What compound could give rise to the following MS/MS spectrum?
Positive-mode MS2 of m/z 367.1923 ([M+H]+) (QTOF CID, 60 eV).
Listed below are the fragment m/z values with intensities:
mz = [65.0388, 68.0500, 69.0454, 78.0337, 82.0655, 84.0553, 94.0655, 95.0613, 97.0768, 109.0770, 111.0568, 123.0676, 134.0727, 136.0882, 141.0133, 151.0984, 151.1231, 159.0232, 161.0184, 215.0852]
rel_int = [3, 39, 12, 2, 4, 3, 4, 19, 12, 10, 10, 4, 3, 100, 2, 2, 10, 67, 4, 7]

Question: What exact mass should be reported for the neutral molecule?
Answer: 366.1838
Question: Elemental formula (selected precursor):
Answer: C16H27N6O2S+
Question: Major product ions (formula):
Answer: 136.0882 C7H10N3+; 109.0770 C6H9N2+; 97.0768 C5H9N2+; 95.0613 C5H7N2+; 68.0500 C4H6N+
Question: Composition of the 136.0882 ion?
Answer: C7H10N3+
Question: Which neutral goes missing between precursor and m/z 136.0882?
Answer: C9H17N3O2S
Question: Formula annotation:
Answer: C16H26N6O2S
Question: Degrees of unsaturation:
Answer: 7
Question: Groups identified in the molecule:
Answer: sulfonamide; pyrazole
Question: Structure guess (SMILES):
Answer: Cc1nc2n(n1)CCCC2NS(=O)(=O)c1c(C)nn(CC(C)C)c1C
